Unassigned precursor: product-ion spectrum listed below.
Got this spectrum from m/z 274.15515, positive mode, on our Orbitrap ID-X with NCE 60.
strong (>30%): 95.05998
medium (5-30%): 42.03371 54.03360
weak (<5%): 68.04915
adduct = [M+H]+
neutral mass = 273.1477
formula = C15H19N3O2
smiles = Cc1ccccc1C(C(=O)O)N(C)Cc1cnn(C)c1
